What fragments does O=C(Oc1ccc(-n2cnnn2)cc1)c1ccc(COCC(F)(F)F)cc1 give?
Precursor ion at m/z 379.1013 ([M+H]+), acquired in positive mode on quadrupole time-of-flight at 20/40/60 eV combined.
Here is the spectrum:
# M/Z|intensity|annotation
89.039|34|C7H5+
91.054|2|C7H7+
118.042|8|
189.053|8|C9H8F3O+
217.048|100|C10H8F3O2+
379.102|8|C17H14F3N4O3+
